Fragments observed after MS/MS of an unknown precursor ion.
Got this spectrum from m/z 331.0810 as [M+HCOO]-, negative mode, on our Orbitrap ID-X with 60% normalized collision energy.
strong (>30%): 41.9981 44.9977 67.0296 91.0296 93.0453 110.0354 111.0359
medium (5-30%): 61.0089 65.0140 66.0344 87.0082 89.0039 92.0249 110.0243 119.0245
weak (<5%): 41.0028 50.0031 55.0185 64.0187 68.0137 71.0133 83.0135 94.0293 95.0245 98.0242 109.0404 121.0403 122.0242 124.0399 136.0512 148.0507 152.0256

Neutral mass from [M+HCOO]-: 331.0810 - 44.9982 = 286.0828 Da.
Elemental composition C9H11FN6O4 (+0.8 ppm, RDBE 7), picked from 23 formulas within 5 ppm.
Top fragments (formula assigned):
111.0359 C5H4FN2-, loss of C5H8N4O6
110.0354 C4H4N3O-, loss of C6H8FN3O5
91.0296 C5H3N2-, loss of C5H9FN4O6
67.0296 C3H3N2-, loss of C7H9FN4O6
41.9981 CNO-, loss of C9H12FN5O5; cyanate
Fragment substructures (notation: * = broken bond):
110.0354 *n1ccc(N)nc1=O
Name: Azvudine; Formula: C9H11FN6O4; SMILES: [N-]=[N+]=NC1(CO)OC(n2ccc(N)nc2=O)C(F)C1O
